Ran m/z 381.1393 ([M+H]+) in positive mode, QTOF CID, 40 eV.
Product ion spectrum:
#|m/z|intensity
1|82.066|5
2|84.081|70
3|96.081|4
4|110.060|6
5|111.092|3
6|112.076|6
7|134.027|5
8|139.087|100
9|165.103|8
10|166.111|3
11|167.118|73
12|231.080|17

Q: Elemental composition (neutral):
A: C17H21FN4O3S
Q: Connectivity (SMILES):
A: N#Cc1ccc(CNC(=O)N2CCCC(N3CCCS3(=O)=O)C2)cc1F
Q: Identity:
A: N-[(4-cyano-3-fluorophenyl)methyl]-3-(1,1-dioxo-1lambda6,2-thiazolidin-2-yl)piperidine-1-carboxamide
